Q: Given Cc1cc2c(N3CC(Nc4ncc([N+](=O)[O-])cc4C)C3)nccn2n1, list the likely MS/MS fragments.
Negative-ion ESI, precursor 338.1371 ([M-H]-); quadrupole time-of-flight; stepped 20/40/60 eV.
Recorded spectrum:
338.134 (1.00) = C16H16N7O2-
178.061 (0.41) = C8H8N3O2-
177.051 (0.08)
162.031 (0.24) = C7H4N3O2-
160.052 (0.30) = C8H6N3O-
152.048 (0.11) = C6H6N3O2-
152.041 (0.06)
151.051 (0.20) = C7H7N2O2-
147.066 (0.30) = C7H7N4-
146.072 (0.06) = C8H8N3-
118.041 (0.11) = C6H4N3-
